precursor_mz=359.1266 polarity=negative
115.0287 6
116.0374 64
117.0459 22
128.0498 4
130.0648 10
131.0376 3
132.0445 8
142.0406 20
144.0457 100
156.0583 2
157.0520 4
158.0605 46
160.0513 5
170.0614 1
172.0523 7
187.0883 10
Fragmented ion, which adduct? [M-H]-. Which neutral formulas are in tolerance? C19H16N6O2 (+1.1 ppm), C18H20F4O3 (-2.7 ppm), C13H18F2N6O4 (-5.2 ppm); 93 CHNOPSFCl formulas within 10 ppm. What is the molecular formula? C19H16N6O2. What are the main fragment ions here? 187.0883 C11H11N2O-, 158.0605 C10H8NO-, 144.0457 C9H6NO-. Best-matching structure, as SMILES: O=C(c1ccc(-n2cnnn2)cc1)N1CCC2(C1)C(=O)Nc1ccccc12. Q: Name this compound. 1'-[4-(1H-1,2,3,4-tetrazol-1-yl)benzoyl]-1,2-dihydrospiro[indole-3,3'-pyrrolidin]-2-one. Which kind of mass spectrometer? Bruker timsTOF Pro 2. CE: 60 eV. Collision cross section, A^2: 190.3.
